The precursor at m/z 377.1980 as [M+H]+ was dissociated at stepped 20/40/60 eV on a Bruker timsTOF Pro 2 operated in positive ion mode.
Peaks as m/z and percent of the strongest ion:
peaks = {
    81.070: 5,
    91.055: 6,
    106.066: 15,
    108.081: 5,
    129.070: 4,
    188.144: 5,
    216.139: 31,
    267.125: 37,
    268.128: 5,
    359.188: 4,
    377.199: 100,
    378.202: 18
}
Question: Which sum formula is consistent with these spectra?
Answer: C22H24N4O2
Question: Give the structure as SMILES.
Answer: c1(=O)cc(NCc2cccc(NC(=O)C3CCCCC3)c2)nc2ccccn12
Question: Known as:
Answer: N-{3-[({4-oxo-4H-pyrido[1,2-a]pyrimidin-2-yl}amino)methyl]phenyl}cyclohexanecarboxamide
